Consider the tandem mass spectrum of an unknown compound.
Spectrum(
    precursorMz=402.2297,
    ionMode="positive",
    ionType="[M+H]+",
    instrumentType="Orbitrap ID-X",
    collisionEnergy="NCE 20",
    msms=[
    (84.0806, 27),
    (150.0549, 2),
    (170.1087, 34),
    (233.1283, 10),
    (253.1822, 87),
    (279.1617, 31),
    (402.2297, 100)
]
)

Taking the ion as [M+H]+, the neutral mass is 402.2297 - 1.0073 = 401.2224 Da.
Elemental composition C21H28FN5O2 (-0.7 ppm, RDBE 10), picked from 30 formulas within 5 ppm.
Major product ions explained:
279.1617 C14H20FN4O+, loss of C7H9NO
253.1822 C13H22FN4+, loss of C8H7NO2
233.1283 C13H17N2O2+, loss of C8H12FN3
170.1087 C8H13FN3+, loss of C13H16N2O2
84.0806 C5H10N+, loss of C16H19FN4O2; tetrahydropyridinium (piperidine type)
Bond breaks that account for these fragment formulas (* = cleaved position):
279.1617 *C(=O)N1CCCC(N(C)c2ncnc(C(C)C)c2F)C1
253.1822 *N1CCCC(N(C)c2ncnc(C(C)C)c2F)C1
233.1283 *C1CCCN(C(=O)Nc2cccc(OC)c2)C1
170.1087 *N(C)c1ncnc(C(C)C)c1F
What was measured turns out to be C1C(N(C)c2ncnc(C(C)C)c2F)CCCN1C(=O)Nc1cccc(OC)c1, i.e. C21H28FN5O2.
